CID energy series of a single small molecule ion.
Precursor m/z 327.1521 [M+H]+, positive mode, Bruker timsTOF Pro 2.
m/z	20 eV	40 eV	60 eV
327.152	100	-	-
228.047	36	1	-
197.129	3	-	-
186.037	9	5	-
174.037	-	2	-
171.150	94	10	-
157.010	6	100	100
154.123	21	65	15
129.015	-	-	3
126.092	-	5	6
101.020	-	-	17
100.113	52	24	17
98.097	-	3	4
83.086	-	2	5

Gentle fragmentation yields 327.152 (C16H21F2N2O3+) as the main ion, while stronger fragmentation makes 157.010 (C7H3F2O2+) the main ion.
Formula	C16H20F2N2O3
Smiles	O=C(NCCC(=O)N1CCCCCC1)c1c(O)cc(F)cc1F
